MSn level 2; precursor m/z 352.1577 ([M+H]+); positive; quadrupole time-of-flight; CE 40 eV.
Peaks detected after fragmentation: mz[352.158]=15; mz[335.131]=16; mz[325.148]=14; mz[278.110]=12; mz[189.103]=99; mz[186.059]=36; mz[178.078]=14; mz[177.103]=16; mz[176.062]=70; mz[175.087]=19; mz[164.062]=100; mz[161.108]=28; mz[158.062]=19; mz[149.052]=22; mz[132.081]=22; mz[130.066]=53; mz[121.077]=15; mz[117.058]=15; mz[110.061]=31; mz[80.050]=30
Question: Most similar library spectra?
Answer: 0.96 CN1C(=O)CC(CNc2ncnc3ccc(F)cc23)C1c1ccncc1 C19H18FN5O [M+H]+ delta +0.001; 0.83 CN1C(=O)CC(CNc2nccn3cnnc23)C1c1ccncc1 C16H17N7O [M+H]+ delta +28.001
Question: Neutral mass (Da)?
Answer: 351.1495
Question: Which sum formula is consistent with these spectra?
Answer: C19H18FN5O
Question: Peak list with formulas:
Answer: 189.103 C11H13N2O+, 186.059 C11H7FN2+, 176.062 C9H7FN3+, 175.087 C10H11N2O+, 164.062 C8H7FN3+, 149.052 C8H6FN2+, 132.081 C9H10N+, 110.061 C6H8NO+
Question: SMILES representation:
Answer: CN1C(=O)CC(CNc2ncnc3cccc(F)c23)C1c1ccncc1
Question: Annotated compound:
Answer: (4S,5R)-4-{[(5-fluoroquinazolin-4-yl)amino]methyl}-1-methyl-5-(pyridin-4-yl)pyrrolidin-2-one
